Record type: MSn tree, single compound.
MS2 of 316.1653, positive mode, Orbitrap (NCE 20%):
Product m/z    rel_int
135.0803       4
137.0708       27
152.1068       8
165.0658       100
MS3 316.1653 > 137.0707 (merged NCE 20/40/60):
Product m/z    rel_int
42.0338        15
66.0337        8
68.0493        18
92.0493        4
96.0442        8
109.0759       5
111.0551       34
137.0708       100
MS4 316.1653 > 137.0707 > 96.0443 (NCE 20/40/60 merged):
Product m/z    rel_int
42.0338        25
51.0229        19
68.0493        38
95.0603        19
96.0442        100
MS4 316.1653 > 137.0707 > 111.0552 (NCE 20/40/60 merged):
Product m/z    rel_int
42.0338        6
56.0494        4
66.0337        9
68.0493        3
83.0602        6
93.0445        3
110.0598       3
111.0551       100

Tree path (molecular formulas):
C17H22N3O3+ -(C10H13NO2)-> C7H9N2O+ -(C2H3N)-> C5H6NO+
C17H22N3O3+ -(C10H13NO2)-> C7H9N2O+ -(C2H2)-> C5H7N2O+
Adduct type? [M+H]+
What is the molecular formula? C17H21N3O3
Tentative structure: COc1ccccc1CCNC(=O)C(C)n1nc(C)ccc1=O
